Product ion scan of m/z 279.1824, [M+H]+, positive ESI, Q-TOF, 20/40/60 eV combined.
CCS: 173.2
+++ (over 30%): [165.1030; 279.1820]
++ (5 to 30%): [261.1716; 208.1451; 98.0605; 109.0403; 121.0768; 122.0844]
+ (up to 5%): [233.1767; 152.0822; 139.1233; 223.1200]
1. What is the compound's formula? C14H22N4O2
2. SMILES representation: CN1CCC(NC(=O)c2cc(C(C)(C)C)nn2C)C1=O
3. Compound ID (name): 3-tert-butyl-1-methyl-N-(1-methyl-2-oxopyrrolidin-3-yl)-1H-pyrazole-5-carboxamide
